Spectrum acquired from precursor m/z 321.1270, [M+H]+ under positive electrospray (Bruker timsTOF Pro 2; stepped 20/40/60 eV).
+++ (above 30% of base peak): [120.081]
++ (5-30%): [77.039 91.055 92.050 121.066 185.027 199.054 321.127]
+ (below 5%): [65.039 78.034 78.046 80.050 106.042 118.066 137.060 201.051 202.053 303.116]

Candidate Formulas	C16H20N2O3S (+0.8 ppm), C14H17FN6S (-6.9 ppm), C13H21ClF4O2 (+9.7 ppm); 55 CHNOPSFCl formulas within 10 ppm
Formula	C16H20N2O3S
Fragments	121.066 C8H9O+, 120.081 C8H10N+, 92.050 C6H6N+
Diagnostic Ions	77.039 = phenyl
Smiles	CCC(NS(=O)(=O)c1ccc(OC)cc1C)c1ccccn1
